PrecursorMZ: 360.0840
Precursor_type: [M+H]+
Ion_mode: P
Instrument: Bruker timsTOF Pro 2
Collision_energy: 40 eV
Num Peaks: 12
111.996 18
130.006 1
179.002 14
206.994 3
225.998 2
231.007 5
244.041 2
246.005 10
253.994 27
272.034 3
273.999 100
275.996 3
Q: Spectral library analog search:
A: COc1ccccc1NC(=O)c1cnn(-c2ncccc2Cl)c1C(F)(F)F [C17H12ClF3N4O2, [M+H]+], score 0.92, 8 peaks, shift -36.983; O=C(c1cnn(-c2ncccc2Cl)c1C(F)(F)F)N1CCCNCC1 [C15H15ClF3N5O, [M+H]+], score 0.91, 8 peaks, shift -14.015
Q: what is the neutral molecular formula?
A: C14H13ClF3N5O
Q: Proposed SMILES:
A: C(F)(F)(F)c1c(C(=O)N2CCC(N)C2)cnn1-c1ncccc1Cl
